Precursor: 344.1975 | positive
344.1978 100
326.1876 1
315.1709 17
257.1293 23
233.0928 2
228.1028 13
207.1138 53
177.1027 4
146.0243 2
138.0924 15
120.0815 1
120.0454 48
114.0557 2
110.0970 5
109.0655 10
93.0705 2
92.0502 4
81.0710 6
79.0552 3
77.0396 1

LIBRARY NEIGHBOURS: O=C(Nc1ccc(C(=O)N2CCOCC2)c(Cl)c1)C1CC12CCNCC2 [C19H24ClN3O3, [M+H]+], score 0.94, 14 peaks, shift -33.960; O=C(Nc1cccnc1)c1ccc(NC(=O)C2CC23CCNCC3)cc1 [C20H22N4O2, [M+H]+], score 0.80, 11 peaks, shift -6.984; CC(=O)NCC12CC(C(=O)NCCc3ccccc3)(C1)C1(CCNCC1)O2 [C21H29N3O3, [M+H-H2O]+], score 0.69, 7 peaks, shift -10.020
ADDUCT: [M+H]+
CANDIDATE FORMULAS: C12H25N9OS (-0.2 ppm), C19H25N3O3 (+1.8 ppm), C14H31FNO5P (-6.3 ppm), C12H22FN9O2 (+6.3 ppm); 40 CHNOPSFCl formulas within 10 ppm
FORMULA: C19H25N3O3
SMILES: O=C(Nc1ccc(C(=O)N2CCOCC2)cc1)C1CC12CCNCC2
INSTRUMENT: Bruker timsTOF Pro 2
COLLISION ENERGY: 20/40/60 eV combined
CCS: 183.1
